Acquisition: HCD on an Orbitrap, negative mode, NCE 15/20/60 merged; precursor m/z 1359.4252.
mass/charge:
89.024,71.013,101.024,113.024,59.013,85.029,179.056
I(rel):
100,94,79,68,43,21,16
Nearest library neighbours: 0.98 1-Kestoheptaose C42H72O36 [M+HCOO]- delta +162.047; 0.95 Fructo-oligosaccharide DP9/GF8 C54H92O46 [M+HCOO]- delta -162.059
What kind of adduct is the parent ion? [M+HCOO]-
Formula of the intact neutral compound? C48H82O41
Note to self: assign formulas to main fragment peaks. 113.024 C5H5O3-; 101.024 C4H5O3-; 89.024 C3H5O3-; 71.013 C3H3O2-; 59.013 C2H3O2-
Q: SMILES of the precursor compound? OCC1OC(OC2(COC3(COC4(COC5(COC6(COC7(COC8(CO)OC(CO)C(O)C8O)OC(CO)C(O)C7O)OC(CO)C(O)C6O)OC(CO)C(O)C5O)OC(CO)C(O)C4O)OC(CO)C(O)C3O)OC(CO)C(O)C2O)C(O)C(O)C1O
Library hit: Fructo-oligosaccharide DP8/GF7
